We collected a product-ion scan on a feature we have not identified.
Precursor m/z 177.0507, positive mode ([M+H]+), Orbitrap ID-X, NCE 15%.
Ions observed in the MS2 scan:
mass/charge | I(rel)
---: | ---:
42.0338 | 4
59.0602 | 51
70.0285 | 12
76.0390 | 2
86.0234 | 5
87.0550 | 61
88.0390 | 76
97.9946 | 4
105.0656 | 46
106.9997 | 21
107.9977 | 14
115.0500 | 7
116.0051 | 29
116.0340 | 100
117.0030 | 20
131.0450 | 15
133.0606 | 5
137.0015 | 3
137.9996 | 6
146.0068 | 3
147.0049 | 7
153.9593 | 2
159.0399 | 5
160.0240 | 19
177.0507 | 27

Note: [M+H]+ assumed; M = 177.0507 - 1.0073 = 176.0434 Da.
Filtering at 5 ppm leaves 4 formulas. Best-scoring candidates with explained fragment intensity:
C5H8N2O5 +0.6 ppm, 79%
C11H6F2 -1.9 ppm, 6%
C6H12N2S2 -4.4 ppm, 12%
C8H13ClS +4.4 ppm, 1%
The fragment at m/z 116.0340 argues against C6H12N2S2, since only C5H8N2O5 gives a fit, namely C4H6NO3+.
Of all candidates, C5H8N2O5 explains the product ions best (+0.6 ppm, RDBE 3).
Here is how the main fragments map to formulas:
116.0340 C4H6NO3+, loss of CH3NO2
105.0656 C3H9N2O2+, loss of C2O3
88.0390 C3H6NO2+, loss of C2H3NO3
87.0550 C3H7N2O+, loss of C2H2O4
59.0602 C2H7N2+, loss of C3H2O5
Conclusion: Dencichin, C5H8N2O5, NC(CNC(=O)C(=O)O)C(=O)O.
Natural-product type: Amino acids and Peptides; Small peptides
List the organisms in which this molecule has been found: Lathyrus sativus, Lathyrus latifolius
